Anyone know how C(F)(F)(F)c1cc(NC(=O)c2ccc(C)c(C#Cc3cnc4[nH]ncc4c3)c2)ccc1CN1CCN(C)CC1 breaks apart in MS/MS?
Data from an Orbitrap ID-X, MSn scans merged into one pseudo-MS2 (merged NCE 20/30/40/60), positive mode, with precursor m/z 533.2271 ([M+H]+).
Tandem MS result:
|mz|Relative intensity|
|:-:|:-:|
|44.050|0.079|
|58.065|0.240|
|101.107|0.551|
|169.065|0.231|
|176.062|0.211|
|177.058|0.111|
|177.070|0.094|
|178.065|0.212|
|203.073|0.176|
|204.081|0.169|
|205.076|0.153|
|215.061|0.064|
|230.072|0.070|
|231.079|0.215|
|232.087|0.075|
|260.082|1.000|
